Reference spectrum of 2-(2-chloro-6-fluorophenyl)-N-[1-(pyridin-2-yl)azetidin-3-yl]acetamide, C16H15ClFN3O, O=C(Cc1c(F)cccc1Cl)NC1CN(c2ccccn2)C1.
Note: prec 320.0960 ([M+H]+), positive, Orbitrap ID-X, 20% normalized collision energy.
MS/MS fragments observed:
320.0961 100
133.0755 18
107.0599 3
302.0854 3
150.1021 2
